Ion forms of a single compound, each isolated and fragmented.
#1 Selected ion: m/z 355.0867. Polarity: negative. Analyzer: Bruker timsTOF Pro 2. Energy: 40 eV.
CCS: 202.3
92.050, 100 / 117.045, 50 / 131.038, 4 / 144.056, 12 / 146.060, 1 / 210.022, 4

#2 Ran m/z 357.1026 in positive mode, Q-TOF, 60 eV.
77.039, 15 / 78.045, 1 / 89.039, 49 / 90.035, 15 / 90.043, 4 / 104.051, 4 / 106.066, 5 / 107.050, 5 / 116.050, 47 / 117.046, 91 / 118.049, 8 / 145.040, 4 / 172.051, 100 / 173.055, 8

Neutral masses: 356.0940 from 355.0867 as [M-H]-; 356.0953 from 357.1026 as [M+H]+.
FORMULA: C17H16N4O3S
FRAGMENTS: from the [M+H]+ precursor, 172.051 C9H6N3O+, 116.050 C8H6N+, 106.066 C7H8N+, 89.039 C7H5+, 77.039 C6H5+
SMILES: c1c(S(C)(=O)=O)ccc(C)c1NC(=O)c1cnn(-c2ccccc2)n1
